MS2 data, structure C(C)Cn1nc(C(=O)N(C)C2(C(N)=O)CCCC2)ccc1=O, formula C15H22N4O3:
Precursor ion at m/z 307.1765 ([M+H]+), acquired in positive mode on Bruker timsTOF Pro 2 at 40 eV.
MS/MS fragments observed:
major (above 30% of base peak): 192.1132
moderate (5-30%): 247.1226 / 165.0666 / 151.0842 / 123.0196 / 98.0980 / 95.0133 / 67.0185
